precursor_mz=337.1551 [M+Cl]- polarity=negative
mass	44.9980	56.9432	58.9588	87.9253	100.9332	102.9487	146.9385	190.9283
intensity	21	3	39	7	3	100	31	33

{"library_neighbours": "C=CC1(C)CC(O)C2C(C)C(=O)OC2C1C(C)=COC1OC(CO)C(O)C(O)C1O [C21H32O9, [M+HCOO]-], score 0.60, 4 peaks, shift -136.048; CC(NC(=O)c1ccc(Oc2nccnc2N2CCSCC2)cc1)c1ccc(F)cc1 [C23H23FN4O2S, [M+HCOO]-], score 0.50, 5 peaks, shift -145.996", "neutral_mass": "302.1855", "candidate_formulas": "C15H22N6O (+0.6 ppm), C12H23FN6O2 (-3.2 ppm), C20H24F2 (+3.6 ppm); 9 CHNOPSFCl formulas within 5 ppm", "formula": "C15H22N6O", "instrument": "Orbitrap ID-X, MSn scans merged into one pseudo-MS2", "collision_energy": "merged NCE 15/20/40/60"}
